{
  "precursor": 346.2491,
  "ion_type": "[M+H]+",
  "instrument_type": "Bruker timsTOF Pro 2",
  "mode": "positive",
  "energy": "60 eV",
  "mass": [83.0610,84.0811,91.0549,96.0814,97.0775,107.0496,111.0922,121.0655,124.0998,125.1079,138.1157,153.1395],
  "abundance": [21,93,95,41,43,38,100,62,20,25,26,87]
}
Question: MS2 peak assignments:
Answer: 153.1395 C9H17N2+; 121.0655 C8H9O+; 111.0922 C6H11N2+; 107.0496 C7H7O+; 97.0775 C5H9N2+; 96.0814 C6H10N+; 91.0549 C7H7+; 84.0811 C5H10N+
Question: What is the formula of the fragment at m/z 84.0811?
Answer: C5H10N+
Question: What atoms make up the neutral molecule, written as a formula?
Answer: C20H31N3O2
Question: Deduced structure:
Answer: CCC(Oc1ccccc1C)C(=O)N1CC(N2CCN(CC)CC2)C1
